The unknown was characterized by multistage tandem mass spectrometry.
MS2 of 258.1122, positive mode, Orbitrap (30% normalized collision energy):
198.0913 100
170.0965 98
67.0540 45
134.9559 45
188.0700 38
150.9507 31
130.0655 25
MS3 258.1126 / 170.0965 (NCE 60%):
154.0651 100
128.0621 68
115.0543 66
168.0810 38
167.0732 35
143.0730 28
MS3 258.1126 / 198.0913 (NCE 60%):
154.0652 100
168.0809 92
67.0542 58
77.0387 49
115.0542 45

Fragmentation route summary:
C15H16NO3+, minus C3H4O3 gives C12H12N+
C15H16NO3+, minus C2H4O2 gives C13H12NO+
Selected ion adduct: [M+H-H2O]+. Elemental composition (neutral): C15H17NO4. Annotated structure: O=Cc1ccc(NC(C=CC=CCO)CC(=O)O)cc1.
